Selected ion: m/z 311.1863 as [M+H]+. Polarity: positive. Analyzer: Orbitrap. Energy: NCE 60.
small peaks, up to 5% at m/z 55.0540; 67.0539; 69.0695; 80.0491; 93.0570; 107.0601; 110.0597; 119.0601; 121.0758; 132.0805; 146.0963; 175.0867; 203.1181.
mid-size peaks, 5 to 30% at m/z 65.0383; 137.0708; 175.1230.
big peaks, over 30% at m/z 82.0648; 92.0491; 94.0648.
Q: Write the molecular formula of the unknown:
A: C18H22N4O
Q: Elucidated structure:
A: O=c1ccc(C2CC2)nn1C1CCN(Cc2cccnc2)CC1
